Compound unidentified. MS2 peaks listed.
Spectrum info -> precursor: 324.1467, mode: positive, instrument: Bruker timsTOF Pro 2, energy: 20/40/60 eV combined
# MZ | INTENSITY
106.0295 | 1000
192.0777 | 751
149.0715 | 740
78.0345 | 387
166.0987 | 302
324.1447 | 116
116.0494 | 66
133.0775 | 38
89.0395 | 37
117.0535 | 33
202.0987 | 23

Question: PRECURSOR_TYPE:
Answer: [M+H]+
Question: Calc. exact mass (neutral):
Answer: 323.1382
Question: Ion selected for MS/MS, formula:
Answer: C17H18N5O2+
Question: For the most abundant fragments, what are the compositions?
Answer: 192.0777 C9H10N3O2+; 166.0987 C8H12N3O+; 149.0715 C8H9N2O+; 106.0295 C6H4NO+; 78.0345 C5H4N+
Question: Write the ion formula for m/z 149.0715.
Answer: C8H9N2O+
Question: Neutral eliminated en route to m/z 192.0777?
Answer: C8H8N2
Question: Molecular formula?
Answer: C17H17N5O2
Question: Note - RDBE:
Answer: 12
Question: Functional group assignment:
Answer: amide, nitrile, urea, benzene ring, pyridine
Question: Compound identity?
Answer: N-[2-({[(3-cyanophenyl)methyl]carbamoyl}amino)ethyl]pyridine-3-carboxamide
Question: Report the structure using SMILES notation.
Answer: N#Cc1cccc(CNC(=O)NCCNC(=O)c2cccnc2)c1
